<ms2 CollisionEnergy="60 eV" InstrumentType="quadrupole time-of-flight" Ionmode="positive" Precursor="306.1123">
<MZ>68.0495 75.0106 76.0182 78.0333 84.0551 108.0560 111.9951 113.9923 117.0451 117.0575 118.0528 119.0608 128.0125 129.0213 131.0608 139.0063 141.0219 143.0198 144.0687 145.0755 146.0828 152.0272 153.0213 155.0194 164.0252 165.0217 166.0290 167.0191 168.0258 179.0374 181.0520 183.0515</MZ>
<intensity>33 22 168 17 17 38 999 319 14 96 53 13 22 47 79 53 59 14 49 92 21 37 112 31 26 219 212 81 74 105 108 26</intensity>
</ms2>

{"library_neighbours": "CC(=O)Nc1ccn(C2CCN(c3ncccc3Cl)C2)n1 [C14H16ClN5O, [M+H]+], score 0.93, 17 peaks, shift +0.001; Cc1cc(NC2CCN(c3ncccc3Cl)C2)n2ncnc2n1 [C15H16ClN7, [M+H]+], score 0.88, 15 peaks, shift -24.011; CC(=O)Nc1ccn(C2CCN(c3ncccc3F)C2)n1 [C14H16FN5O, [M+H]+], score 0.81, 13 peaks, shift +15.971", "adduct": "[M+H]+", "candidate_formulas": "C11H17ClFN5O2 (-1.5 ppm), C14H16ClN5O (+2.2 ppm), C8H21Cl2N5O3 (+9.4 ppm); 48 CHNOPSFCl formulas within 10 ppm", "formula": "C14H16ClN5O", "fragments": "165.0217 C8H6ClN2+; 111.9951 C5H3ClN+; 76.0182 C5H2N+", "rdbe": "9", "smiles": "c1(Cl)ccc(N2CCC(n3ccc(NC(C)=O)n3)C2)nc1"}
